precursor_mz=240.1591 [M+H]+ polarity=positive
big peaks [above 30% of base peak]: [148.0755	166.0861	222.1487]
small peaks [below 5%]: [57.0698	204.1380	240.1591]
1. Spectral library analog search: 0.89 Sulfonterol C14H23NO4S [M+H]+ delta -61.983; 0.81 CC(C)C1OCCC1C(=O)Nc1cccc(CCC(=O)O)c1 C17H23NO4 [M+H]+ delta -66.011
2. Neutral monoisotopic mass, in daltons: 239.1521
3. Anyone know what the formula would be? C13H21NO3
4. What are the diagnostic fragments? 57.0698 = butyl cation
5. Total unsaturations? 4
6. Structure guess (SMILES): OCc1cc(C(O)CNC(C)(C)C)ccc1O
7. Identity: Salbutamol
8. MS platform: Orbitrap ID-X
9. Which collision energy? NCE 20%
